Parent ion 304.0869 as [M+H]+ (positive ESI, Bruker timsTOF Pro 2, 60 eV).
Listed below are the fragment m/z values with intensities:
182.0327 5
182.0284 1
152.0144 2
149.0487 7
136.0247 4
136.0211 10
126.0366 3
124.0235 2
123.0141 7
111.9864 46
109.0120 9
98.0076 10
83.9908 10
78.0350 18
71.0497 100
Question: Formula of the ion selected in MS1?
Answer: C13H14N5O2S+
Question: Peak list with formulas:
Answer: 136.0211 C7H6NS+, 126.0366 C6H8NS+, 123.0141 C6H5NS+, 111.9864 C4H2NOS+, 109.0120 C6H5S+, 98.0076 C4H4NS+, 83.9908 C3H2NS+, 71.0497 C4H7O+
Question: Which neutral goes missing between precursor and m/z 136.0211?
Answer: C6H8N4O2
Question: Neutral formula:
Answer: C13H13N5O2S
Question: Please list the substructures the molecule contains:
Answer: amide; nitrile; pyrazole; thiazole
Question: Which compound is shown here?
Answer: N-(4-cyano-1-methyl-1H-pyrazol-3-yl)-2-(oxolan-2-yl)-1,3-thiazole-4-carboxamide
Question: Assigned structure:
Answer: Cn1cc(C#N)c(NC(=O)c2csc(C3CCCO3)n2)n1
